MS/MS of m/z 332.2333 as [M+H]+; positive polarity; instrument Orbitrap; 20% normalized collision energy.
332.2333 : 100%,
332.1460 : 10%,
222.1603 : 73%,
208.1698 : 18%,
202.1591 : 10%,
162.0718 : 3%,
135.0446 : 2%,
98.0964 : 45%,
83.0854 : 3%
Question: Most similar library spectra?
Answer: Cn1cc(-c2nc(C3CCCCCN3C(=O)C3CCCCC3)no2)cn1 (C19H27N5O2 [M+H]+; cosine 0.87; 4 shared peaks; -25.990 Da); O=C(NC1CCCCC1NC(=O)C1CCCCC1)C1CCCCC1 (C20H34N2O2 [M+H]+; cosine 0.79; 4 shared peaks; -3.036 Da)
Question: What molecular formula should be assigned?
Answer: C19H29N3O2
Question: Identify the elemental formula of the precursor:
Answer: C19H30N3O2+
Question: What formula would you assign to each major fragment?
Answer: 222.1603 C12H20N3O+, 208.1698 C13H22NO+, 98.0964 C6H12N+
Question: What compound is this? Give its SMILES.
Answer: Cc1ncn(CC2CCN(C(=O)CC3CCCC3)CC2)c(=O)c1C
